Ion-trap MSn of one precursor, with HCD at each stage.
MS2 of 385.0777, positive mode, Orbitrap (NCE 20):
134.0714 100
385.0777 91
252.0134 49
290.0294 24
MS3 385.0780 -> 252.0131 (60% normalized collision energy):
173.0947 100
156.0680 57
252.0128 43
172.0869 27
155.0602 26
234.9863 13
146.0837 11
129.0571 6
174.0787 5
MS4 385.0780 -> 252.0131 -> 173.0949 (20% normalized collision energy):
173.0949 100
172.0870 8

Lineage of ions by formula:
C17H18BrN6+ -(C7H7N3)-> C10H11BrN3+ -(Br)-> C10H11N3+
Q: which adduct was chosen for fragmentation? [M+H]+
Empirical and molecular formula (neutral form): C17H17BrN6
Structural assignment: Cc1nc2nc(NC3CN(c4cnccn4)C3)ccc2c(C)c1Br
